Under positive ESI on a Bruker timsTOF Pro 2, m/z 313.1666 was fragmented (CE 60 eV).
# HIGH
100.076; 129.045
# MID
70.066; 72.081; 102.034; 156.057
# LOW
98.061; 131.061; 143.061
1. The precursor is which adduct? [M+H]+
2. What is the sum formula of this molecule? C17H20N4O2
3. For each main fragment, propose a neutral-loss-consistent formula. 156.057 C9H6N3+; 129.045 C8H5N2+; 100.076 C5H10NO+; 72.081 C4H10N+; 70.066 C4H8N+
4. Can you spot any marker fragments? 100.076 = methylene-morpholinium
5. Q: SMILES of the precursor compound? O=C(c1nccc2cccnc12)N1CC(CN2CCOCC2)C1
